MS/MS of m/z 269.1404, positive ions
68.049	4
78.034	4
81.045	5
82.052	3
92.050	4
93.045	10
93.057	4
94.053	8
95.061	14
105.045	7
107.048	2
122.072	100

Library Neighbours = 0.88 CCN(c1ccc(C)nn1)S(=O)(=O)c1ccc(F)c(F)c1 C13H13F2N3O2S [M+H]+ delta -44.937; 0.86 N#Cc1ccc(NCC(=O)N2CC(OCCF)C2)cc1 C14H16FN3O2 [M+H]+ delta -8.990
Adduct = [M+H]+
Neutral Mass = 268.1324
Formula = C15H16N4O
Name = 1-(6-{[(pyridin-2-yl)methyl]amino}pyridin-3-yl)pyrrolidin-2-one
Smiles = O=C1CCCN1c1ccc(NCc2ccccn2)nc1
Instrument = Bruker timsTOF Pro 2
Collision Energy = 60 eV
Ccs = 161.9
